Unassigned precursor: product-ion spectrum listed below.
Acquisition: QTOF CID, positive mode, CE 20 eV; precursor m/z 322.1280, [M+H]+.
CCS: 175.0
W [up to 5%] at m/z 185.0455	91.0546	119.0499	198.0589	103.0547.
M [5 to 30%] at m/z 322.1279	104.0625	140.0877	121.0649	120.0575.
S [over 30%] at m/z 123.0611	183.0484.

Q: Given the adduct [M+H]+, what is the neutral mass? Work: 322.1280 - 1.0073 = 321.1207 Da.
Of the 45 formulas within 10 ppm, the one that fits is C17H20FNO2S (+2.6 ppm, RDBE 8).
Annotated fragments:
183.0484 C9H11O2S+, loss of C8H10FN
140.0877 C8H11FN+, loss of C9H10O2S
123.0611 C8H8F+, loss of C9H13NO2S
104.0625 C8H8+, loss of C9H13FNO2S
91.0546 C7H7+, loss of C10H14FNO2S; benzyl/tropylium
For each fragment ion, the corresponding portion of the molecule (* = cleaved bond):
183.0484 *C(CS(C)(=O)=O)c1ccccc1
140.0877 *NCc1ccc(C)c(F)c1
123.0611 *Cc1ccc(C)c(F)c1
Confirmed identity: [(3-fluoro-4-methylphenyl)methyl](2-methanesulfonyl-1-phenylethyl)amine, C17H20FNO2S, c1ccccc1C(CS(C)(=O)=O)NCc1ccc(C)c(F)c1
